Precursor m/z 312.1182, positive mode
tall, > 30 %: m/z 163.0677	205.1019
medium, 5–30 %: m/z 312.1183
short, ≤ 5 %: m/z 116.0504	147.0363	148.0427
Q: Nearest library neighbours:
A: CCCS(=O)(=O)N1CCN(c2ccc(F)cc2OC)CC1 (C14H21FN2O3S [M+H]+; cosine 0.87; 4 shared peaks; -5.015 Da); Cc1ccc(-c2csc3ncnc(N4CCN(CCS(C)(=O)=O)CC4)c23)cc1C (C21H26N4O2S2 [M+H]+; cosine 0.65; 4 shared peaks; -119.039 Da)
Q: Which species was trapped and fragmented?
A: [M+H]+
Q: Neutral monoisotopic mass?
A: 311.1104
Q: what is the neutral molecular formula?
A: C14H18FN3O2S
Q: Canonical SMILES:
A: CCCS(=O)(=O)N1CCN(c2ccc(C#N)cc2F)CC1
Q: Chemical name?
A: 3-fluoro-4-[4-(propane-1-sulfonyl)piperazin-1-yl]benzonitrile
Q: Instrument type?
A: Bruker timsTOF Pro 2
Q: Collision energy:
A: 20/40/60 eV combined
Q: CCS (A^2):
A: 170.4
